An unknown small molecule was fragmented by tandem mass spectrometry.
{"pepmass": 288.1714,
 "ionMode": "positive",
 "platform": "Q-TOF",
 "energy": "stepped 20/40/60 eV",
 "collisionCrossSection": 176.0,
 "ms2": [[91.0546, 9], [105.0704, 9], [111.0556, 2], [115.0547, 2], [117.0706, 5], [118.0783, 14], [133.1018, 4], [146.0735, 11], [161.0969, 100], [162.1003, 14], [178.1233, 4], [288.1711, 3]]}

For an [M+H]+ ion, the uncharged species has mass 288.1714 - 1.0073 = 287.1641 Da.
How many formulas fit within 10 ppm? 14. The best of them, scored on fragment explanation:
C7H23FN7O2P +2.2 ppm, 86%
C16H21N3O2 +2.6 ppm, 92%
C13H25ClF3N +4.7 ppm, 57%
C11H22ClN7 +5.6 ppm, 85%
C9H18FN9O +8.0 ppm, 85%
Most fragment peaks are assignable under C16H21N3O2, so it is kept (+2.6 ppm, RDBE 8).
Main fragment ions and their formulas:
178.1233 C11H16NO+, loss of C5H6N2O
161.0969 C11H13O+, loss of C5H9N3O
133.1018 C10H13+, loss of C6H9N3O2
118.0783 C9H10+, loss of C7H12N3O2
117.0706 C9H9+, loss of C7H13N3O2
Annotation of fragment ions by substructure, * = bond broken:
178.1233 *NC(=O)c1ccc(C(C)(C)C)cc1
161.0969 *C(=O)c1ccc(C(C)(C)C)cc1
133.1018 *c1ccc(C(C)(C)C)cc1
Record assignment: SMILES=C(C)(C)(C)c1ccc(C(=O)NCCc2nc(C)no2)cc1; formula=C16H21N3O2
